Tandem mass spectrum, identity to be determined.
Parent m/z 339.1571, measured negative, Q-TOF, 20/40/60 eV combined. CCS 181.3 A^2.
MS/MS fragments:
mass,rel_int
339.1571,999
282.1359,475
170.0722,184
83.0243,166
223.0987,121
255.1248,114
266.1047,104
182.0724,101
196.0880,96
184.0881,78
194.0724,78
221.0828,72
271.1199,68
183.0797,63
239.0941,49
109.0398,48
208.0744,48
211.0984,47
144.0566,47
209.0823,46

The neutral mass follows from [M-H]- as 339.1571 + 1.0073 = 340.1644 Da.
Mass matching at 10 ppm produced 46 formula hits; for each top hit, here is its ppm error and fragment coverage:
C17H20N6O2 -1.2 ppm, 100%
C16H24N2O6 +2.8 ppm, 83%
C14H26F2N2O3S +3.4 ppm, 95%
C15H19F3N6 +6.0 ppm, 82%
Fragment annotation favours C17H20N6O2, with a -1.2 ppm error and RDBE of 11.
Major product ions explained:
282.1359 C15H16N5O-, loss of C2H3NO
266.1047 C14H12N5O-, loss of C3H7NO
255.1248 C14H15N4O-, loss of C3H4N2O
223.0987 C13H11N4-, loss of C4H8N2O2
196.0880 C12H10N3-, loss of C5H9N3O2
184.0881 C11H10N3-, loss of C6H9N3O2
182.0724 C11H8N3-, loss of C6H11N3O2
170.0722 C10H8N3-, loss of C7H11N3O2
83.0243 C3H3N2O-, loss of C14H16N4O
Result: 3-{2-[(2S,4R)-4-methoxy-1-[(4-methyl-1,2,5-oxadiazol-3-yl)methyl]pyrrolidin-2-yl]-1H-imidazol-4-yl}pyridine | C17H20N6O2 | COC1CC(c2nc(-c3cccnc3)c[nH]2)N(Cc2nonc2C)C1
